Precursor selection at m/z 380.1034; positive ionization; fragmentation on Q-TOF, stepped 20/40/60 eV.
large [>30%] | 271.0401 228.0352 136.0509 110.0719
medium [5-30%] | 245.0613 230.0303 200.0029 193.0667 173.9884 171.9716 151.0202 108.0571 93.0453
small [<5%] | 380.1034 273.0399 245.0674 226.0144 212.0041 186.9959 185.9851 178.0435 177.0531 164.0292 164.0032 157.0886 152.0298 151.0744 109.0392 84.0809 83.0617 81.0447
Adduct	[M+H]+
Formula	C17H19Cl2N5O
Smiles	O=C(NCc1ccncn1)NC1CCCN(c2ccc(Cl)cc2Cl)C1
